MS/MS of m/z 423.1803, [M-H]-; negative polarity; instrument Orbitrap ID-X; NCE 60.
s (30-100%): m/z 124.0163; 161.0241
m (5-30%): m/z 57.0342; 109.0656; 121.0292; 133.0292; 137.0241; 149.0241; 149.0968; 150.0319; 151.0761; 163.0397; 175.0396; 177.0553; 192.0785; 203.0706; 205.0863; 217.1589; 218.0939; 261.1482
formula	C25H28O6
class	Isoflavans
name	Orientanol E
smiles	CC(C)=CCc1c(O)c(CC=C(C)C)c2c(c1O)C(=O)C(c1ccc(O)cc1O)CO2
